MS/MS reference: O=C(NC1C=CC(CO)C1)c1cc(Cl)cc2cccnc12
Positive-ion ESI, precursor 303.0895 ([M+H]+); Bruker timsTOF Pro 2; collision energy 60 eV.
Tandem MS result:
77.0394; 0.21 / 79.0550; 0.11 / 126.0345; 0.10 / 127.0422; 0.25 / 135.0003; 0.03 / 154.0407; 0.04 / 162.0111; 1.00 / 190.0062; 0.33
Collision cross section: 167.4
